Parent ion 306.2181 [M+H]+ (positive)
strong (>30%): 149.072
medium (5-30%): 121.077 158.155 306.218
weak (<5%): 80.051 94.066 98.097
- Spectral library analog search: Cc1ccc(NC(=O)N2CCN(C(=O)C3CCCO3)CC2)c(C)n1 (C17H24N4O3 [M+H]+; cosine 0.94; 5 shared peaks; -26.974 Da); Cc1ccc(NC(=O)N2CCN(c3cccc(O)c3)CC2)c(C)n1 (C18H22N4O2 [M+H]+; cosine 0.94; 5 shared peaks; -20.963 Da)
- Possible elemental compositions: C17H27N3O2 (+1.6 ppm), C15H32NO3P (-3.8 ppm), C12H28ClN7 (+4.4 ppm); 9 CHNOPSFCl formulas within 10 ppm
- What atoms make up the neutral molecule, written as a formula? C17H27N3O2
- Product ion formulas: 158.155 C9H20NO+, 149.072 C8H9N2O+, 121.077 C7H9N2+
- SMILES: CCCOC1CCCN(C(=O)Nc2ccc(C)nc2C)CC1
- Instrument: Bruker timsTOF Pro 2
- Which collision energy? stepped 20/40/60 eV
- Collision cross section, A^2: 176.4
